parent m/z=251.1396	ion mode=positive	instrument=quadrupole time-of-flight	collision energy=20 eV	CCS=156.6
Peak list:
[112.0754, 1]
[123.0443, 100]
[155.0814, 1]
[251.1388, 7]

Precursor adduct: [M+H]+. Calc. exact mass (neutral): 250.1317. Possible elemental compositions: C10H19FN2O4 (-2.2 ppm), C13H18N2O3 (+2.3 ppm), C11H20F2N2S (+3.2 ppm), C11H23O4P (-4.3 ppm); 10 CHNOPSFCl formulas within 10 ppm. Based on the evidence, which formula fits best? C13H18N2O3. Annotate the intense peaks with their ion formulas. 123.0443 C7H7O2+. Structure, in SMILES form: Cc1cc(C(=O)N2CCC(C(N)=O)CC2)c(C)o1.
